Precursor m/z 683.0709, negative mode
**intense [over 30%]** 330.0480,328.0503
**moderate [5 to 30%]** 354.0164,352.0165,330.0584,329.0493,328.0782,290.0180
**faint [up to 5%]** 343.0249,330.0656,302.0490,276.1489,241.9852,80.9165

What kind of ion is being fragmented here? [2M-H]-
Which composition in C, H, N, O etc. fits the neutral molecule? C14H16BrFN2O2
Assign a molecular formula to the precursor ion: C28H31Br2F2N4O4-
Key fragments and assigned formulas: 290.0180 C14H13BrNO-
Substructure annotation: amide; benzene ring; pyrrolidine; aryl fluoride; aryl bromide
Suggested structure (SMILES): CC1CN(C(=O)Cc2cc(F)ccc2Br)CC1C(N)=O
Instrument: Bruker timsTOF Pro 2
CE: 40 eV
CCS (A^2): 245.1
